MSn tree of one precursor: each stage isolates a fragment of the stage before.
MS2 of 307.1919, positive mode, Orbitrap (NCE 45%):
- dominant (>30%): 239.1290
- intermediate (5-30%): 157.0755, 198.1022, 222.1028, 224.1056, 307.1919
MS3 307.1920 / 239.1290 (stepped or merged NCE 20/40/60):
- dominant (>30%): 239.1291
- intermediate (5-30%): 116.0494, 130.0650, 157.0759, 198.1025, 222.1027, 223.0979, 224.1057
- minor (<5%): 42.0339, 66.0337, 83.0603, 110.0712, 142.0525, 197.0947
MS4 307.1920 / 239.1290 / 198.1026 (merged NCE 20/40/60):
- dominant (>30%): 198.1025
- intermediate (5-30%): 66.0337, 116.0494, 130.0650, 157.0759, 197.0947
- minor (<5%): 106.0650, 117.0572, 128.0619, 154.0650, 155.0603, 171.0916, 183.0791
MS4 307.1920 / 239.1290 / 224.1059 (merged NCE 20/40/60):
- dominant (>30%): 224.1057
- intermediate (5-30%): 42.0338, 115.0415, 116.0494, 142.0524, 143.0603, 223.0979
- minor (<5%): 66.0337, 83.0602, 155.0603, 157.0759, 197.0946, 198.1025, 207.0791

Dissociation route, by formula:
C19H23N4+, minus C5H8 gives C14H15N4+, minus C2H3N gives C12H12N3+
C19H23N4+, minus C5H8 gives C14H15N4+, minus CH3 gives C13H12N4+
1. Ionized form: [M+H]+
2. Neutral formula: C19H22N4
3. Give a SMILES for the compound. Cc1cc(NC2CCCC2)n2nc(C)c(-c3ccccc3)c2n1
